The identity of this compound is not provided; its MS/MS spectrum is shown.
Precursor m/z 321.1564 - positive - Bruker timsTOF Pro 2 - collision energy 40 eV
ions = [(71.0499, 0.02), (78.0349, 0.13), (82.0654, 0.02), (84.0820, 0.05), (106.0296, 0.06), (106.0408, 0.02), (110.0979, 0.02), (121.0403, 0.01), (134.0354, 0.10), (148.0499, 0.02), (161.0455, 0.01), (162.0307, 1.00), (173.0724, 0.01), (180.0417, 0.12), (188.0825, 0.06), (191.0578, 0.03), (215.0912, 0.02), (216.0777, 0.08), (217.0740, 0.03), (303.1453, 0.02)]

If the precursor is [M+H]+, then M = 321.1564 - 1.0073 = 320.1491 Da.
For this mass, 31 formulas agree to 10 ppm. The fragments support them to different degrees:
C12H21FN4O5 -1.5 ppm, 93%
C15H20N4O4 +2.1 ppm, 100%
C13H22F2N4OS +2.8 ppm, 89%
C13H25N2O5P -3.1 ppm, 95%
C15H20F4N2O -6.4 ppm, 96%
Unlike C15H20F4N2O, C15H20N4O4 can explain m/z 191.0578, namely as C8H7N4O2+.
Preferred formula C15H20N4O4 -- +2.1 ppm, RDBE 8, strongest fragment support.
Product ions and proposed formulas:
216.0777 C11H10N3O2+, loss of C4H11NO2
191.0578 C8H7N4O2+, loss of C7H14O2
162.0307 C7H4N3O2+, loss of C8H17NO2
134.0354 C6H4N3O+, loss of C9H17NO3
106.0296 C6H4NO+, loss of C9H17N3O3
84.0820 C5H10N+, loss of C10H11N3O4
78.0349 C5H4N+, loss of C10H17N3O4
Structural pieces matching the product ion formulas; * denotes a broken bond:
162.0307 *C(=O)c1cccn2c(=O)[nH]nc12
134.0354 *c1cccn2c(=O)[nH]nc12
Verdict: COCC1CN(C(=O)c2cccn3c(=O)[nH]nc23)CC(C)(C)O1 (formula C15H20N4O4).
